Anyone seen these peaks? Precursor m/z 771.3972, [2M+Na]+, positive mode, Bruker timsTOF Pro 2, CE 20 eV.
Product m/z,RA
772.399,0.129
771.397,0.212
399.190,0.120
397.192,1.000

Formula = C21H30N2O2S
Precursor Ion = C42H60N4NaO4S2+
